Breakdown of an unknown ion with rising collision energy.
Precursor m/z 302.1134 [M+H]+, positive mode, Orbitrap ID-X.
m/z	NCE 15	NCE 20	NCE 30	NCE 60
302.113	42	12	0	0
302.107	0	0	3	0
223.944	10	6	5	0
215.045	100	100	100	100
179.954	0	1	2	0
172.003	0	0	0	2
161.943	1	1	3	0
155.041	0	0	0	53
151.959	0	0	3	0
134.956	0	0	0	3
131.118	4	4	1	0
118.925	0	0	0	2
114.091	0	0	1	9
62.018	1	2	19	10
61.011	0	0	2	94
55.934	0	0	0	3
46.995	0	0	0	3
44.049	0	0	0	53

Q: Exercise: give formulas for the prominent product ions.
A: 215.045 C9H9F2N2S+; 44.049 C2H6N+
Q: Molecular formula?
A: C13H17F2N3OS
Q: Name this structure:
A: 1-(3,5-difluorophenyl)-3-[2-(morpholin-4-yl)ethyl]thiourea
Q: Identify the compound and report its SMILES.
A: C(CNC(=S)Nc1cc(F)cc(F)c1)N1CCOCC1
